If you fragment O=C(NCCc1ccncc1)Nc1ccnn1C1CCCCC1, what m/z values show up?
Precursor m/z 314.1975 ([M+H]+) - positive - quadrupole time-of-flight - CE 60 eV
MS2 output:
strong (>30%): 106.0657
medium (5-30%): 77.0388 110.0355
weak (<5%): 78.0343 93.0573
